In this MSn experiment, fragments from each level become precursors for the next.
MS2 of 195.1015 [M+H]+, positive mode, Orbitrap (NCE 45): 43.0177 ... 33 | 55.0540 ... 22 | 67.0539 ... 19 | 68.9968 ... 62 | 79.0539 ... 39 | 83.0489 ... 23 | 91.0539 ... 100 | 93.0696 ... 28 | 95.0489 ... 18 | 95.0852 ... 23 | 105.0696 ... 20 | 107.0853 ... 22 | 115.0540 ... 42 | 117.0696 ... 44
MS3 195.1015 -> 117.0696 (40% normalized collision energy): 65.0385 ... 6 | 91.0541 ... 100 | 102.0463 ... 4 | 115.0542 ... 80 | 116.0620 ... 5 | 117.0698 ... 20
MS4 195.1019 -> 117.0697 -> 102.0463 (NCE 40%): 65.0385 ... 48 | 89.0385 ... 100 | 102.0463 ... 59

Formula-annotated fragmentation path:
C11H15O3+ -(C2H6O3)-> C9H9+ -(CH3)-> C8H6+
{"formula": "C11H14O3", "class": "Pyrans / Pyranones and derivatives", "smiles": "CCC=Cc1c(OC)cc(=O)oc1C", "name": "5-[(E)-but-1-enyl]-4-methoxy-6-methylpyran-2-one"}
